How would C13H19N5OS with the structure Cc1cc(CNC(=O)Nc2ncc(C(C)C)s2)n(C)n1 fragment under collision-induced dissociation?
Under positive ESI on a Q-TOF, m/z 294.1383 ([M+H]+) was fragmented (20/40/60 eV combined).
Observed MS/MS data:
95.061 29 C5H7N2+
97.077 47 C5H9N2+
101.018 40 C3H5N2S+
109.077 545 C6H9N2+
126.103 77 C6H12N3+
127.033 54 C5H7N2S+
128.041 71 C5H8N2S+
143.065 565 C6H11N2S+
152.083 999 C7H10N3O+
169.044 114 C7H9N2OS+
294.139 30 C13H20N5OS+
CCS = 176.0
